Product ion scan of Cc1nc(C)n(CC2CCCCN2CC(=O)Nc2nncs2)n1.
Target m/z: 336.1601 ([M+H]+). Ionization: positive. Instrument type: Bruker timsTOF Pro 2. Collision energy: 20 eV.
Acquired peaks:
110.097:32 138.092:64 207.161:205 211.102:28 239.097:999 336.161:503
Collision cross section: 174.7
